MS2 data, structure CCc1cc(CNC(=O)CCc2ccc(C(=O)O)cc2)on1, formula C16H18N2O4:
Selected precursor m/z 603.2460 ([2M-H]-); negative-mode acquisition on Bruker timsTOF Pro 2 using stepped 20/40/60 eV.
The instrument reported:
productMz = [82.031,125.072,148.077,301.120];
height = [0.02,0.15,0.07,1.00];
assignment = ["C4H4NO-","C6H9N2O-","C9H10NO-","C16H17N2O4-"]
Ion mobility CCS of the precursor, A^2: 212.8
